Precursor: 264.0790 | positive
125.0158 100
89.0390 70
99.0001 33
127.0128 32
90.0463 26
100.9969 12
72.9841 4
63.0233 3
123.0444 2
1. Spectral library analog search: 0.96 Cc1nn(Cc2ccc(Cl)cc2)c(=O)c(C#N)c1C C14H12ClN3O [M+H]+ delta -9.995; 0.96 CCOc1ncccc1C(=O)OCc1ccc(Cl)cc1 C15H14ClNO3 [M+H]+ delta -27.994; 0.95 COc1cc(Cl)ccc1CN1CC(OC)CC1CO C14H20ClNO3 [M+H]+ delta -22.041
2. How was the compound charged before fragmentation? [M+H]+
3. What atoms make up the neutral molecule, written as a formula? C14H14ClNO2
4. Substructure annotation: amide, benzene ring, furan, aryl chloride
5. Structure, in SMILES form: CCc1occc1C(=O)NCc1ccc(Cl)cc1
6. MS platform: Bruker timsTOF Pro 2
7. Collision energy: 60 eV
8. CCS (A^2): 161.1
